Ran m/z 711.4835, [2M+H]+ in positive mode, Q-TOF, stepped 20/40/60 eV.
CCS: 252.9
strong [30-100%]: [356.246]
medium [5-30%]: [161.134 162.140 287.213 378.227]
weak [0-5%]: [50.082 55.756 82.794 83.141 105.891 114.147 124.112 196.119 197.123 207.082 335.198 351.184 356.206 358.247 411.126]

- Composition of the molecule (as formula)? C20H29N5O
- Suggested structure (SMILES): Cc1cccc(C(NC(=O)N2CCCC(n3cncn3)C2)C(C)(C)C)c1
